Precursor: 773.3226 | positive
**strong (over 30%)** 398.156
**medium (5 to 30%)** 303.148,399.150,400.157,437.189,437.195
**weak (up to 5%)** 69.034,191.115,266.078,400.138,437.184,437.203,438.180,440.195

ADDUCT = [2M+Na]+
NEUTRAL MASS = 375.1657
FORMULA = C18H24F3NO4
PRECURSOR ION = C36H48F6N2NaO8+
SMILES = c1(OC(C)C)ccc(CNC(=O)C2(OC)CCOCC2)c(C(F)(F)F)c1
INSTRUMENT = Bruker timsTOF Pro 2
COLLISION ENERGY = 60 eV
CCS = 272.0
